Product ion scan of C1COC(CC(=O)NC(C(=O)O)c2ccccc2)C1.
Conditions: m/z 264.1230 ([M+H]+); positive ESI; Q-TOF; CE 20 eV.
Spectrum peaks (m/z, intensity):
DOMINANT, 30-100%: 106.066 [C7H8N+], 135.045 [C8H7O2+], 152.072 [C8H10NO2+], 218.119 [C13H16NO2+]. INTERMEDIATE, 5-30%: 71.050 [C4H7O+], 130.087 [C6H12NO2+], 264.124 [C14H18NO4+]. MINOR, 0-5%: 79.056 [C6H7+], 107.050 [C7H7O+], 113.060 [C6H9O2+].
CCS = 161.1
